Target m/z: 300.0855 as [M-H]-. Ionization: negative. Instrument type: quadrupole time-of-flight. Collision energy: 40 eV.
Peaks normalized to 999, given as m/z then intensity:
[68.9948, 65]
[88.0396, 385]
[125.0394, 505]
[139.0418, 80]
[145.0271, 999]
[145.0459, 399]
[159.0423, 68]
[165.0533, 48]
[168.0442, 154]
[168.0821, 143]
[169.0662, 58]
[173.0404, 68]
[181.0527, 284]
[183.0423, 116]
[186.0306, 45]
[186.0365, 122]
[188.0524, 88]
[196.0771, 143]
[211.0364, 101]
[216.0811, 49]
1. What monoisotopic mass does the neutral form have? 301.0926
2. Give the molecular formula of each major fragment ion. 196.0771 C13H10NO-; 181.0527 C12H7NO-; 168.0821 C12H10N-; 168.0442 C11H6NO-; 145.0459 C10H6F-; 145.0271 C7H4F3-; 125.0394 C10H5-; 88.0396 C3H6NO2-
3. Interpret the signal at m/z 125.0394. C10H5-
4. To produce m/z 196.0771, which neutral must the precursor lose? CH3F3O2
5. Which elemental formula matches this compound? C14H14F3NO3
6. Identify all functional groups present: carboxylic acid; amide; benzene ring; trifluoromethyl
7. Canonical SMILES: CC(NC(=O)C1CC1c1ccccc1C(F)(F)F)C(=O)O
8. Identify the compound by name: (2S)-2-({2-[2-(trifluoromethyl)phenyl]cyclopropyl}formamido)propanoic acid
